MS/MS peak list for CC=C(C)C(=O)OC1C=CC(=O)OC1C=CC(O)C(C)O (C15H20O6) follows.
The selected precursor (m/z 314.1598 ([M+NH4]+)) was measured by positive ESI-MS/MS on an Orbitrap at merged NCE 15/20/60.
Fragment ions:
msms:
  43.018: 13  # C2H3O+
  55.054: 63  # C4H7+
  79.054: 78  # C6H7+
  83.049: 78  # C5H7O+
  91.054: 40  # C7H7+
  95.049: 100  # C6H7O+
  101.060: 12  # C5H9O2+
  107.049: 31  # C7H7O+
  119.049: 48  # C8H7O+
  135.044: 48  # C8H7O2+
  137.060: 50  # C8H9O2+
  151.075: 12  # C9H11O2+
  153.055: 12  # C8H9O3+
  161.060: 15  # C10H9O2+
  179.071: 74  # C10H11O3+
  279.123: 46  # C15H19O5+
